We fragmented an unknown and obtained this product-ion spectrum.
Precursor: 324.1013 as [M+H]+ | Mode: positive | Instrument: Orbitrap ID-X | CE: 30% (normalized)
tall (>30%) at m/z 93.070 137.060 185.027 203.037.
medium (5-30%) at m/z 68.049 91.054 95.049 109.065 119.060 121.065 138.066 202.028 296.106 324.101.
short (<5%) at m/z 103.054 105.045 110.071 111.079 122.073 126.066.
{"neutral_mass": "323.0940", "precursor_ion": "C14H18N3O4S+", "fragments": "185.027 C8H9O3S+; 138.066 C6H8N3O+; 93.070 C7H9+", "formula": "C14H17N3O4S", "rdbe": "8", "groups": "methoxy, sulfonamide, benzene ring, pyrrolidine", "smiles": "COc1ccc(C)cc1S(=O)(=O)N1CCC(c2ncon2)C1"}
